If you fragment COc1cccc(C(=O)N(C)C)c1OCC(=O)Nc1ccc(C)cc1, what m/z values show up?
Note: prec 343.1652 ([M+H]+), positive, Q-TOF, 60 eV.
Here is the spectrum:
| mz | RA [%] | assignment |
| :-: | :-: | :-: |
| 151.039 | 24 | C8H7O3+ |
| 136.016 | 10 |  |
| 120.081 | 100 | C8H10N+ |
| 108.021 | 11 |  |
| 93.070 | 15 | C7H9+ |
| 93.034 | 5 | C6H5O+ |
| 91.054 | 33 | C7H7+ |
| 77.038 | 13 | C6H5+ |
CCS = 184.8
